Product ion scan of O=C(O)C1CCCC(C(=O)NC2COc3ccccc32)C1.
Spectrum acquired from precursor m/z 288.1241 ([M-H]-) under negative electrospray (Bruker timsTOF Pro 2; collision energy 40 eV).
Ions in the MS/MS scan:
strong (>30%): 134.0609 [C8H8NO-] 107.0494 [C7H7O-] 93.0339 [C6H5O-]
medium (5-30%): 152.0714 [C8H10NO2-] 126.0920 [C7H12NO-] 118.0292 [C7H4NO-] 117.0352 [C8H5O-] 106.0421 [C7H6O-]
weak (<5%): 244.1352 [C15H18NO2-] 217.1224 [C14H17O2-] 153.0551 [C8H9O3-]
